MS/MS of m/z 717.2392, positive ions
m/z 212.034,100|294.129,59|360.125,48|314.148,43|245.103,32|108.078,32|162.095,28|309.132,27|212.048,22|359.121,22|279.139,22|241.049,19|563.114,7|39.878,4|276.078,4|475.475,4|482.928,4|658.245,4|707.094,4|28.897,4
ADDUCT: [2M+H]+
FORMULA: C16H20F2N2O3S
SMILES: Cc1cc(S(N)(=O)=O)cc(C(=O)N2CCC3(C)C(C2)C3(F)F)c1C
INSTRUMENT: Bruker timsTOF Pro 2
COLLISION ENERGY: 60 eV
CCS: 236.3
